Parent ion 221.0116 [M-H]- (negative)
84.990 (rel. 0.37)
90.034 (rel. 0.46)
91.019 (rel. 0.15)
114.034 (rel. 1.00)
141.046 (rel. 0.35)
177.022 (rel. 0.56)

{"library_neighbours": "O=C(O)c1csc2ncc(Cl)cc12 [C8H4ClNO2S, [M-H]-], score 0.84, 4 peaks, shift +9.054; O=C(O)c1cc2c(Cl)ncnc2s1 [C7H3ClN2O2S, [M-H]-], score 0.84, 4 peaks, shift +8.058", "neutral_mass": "222.0196", "formula": "C10H7ClN2O2", "precursor_ion": "C10H6ClN2O2-", "fragments": "177.022 C9H6ClN2-; 141.046 C9H5N2-", "neutral_losses": "CO2 (carbon dioxide) to 177.022", "smiles": "O=C(O)c1cn[nH]c1-c1cccc(Cl)c1", "instrument": "Orbitrap ID-X", "collision_energy": "NCE 60"}
